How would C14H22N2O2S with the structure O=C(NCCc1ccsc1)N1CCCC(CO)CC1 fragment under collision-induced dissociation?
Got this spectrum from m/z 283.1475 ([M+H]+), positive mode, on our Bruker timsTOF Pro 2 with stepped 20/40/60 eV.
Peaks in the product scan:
strong (30-100%)	112.1126 [C7H14N+]	130.1232 [C7H16NO+]	156.1024 [C8H14NO2+]	283.1480 [C14H23N2O2S+]
medium (5-30%)	67.0543 [C5H7+]	70.0651 [C4H8N+]	83.0857 [C6H11+]	88.0394	95.0860 [C7H11+]	111.0269 [C6H7S+]	138.0920 [C8H12NO+]
CCS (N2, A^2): 162.5
